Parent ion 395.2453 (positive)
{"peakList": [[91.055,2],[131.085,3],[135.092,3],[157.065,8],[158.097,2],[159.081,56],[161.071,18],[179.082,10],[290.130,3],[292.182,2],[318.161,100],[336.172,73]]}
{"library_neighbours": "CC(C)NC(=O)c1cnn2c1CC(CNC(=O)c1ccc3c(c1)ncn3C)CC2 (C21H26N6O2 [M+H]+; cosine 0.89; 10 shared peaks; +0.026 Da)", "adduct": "[M+H]+", "formula": "C23H30N4O2", "fragments": "336.172 C20H22N3O2+, 318.161 C20H20N3O+, 159.081 C11H11O+", "groups": "amide, benzene ring, pyrazole", "smiles": "CC(C)NC(=O)c1cnn2c1CC(CNC(=O)c1ccc3c(c1)CCCC3)CC2", "instrument": "Bruker timsTOF Pro 2", "collision_energy": "40 eV", "ccs": "201.2"}
